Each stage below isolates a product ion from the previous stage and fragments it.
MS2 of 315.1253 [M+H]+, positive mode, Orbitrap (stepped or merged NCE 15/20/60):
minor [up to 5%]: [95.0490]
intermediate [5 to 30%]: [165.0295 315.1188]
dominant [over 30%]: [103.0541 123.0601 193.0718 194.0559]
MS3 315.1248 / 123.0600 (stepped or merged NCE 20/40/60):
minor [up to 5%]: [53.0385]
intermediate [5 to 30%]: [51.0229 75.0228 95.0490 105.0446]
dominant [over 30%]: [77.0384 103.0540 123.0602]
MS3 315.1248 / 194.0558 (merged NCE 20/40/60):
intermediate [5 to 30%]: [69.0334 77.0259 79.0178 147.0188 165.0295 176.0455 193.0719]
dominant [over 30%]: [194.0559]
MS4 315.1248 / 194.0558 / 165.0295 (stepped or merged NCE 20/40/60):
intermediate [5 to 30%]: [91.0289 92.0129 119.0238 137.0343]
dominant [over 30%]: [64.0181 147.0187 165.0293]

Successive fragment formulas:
C16H16FN4O2+, minus C8H8N4O2 gives C8H8F+
Identify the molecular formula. C16H15FN4O2
Output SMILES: CC(NC(=O)c1cn2nc(OC)ccc2n1)c1ccc(F)cc1
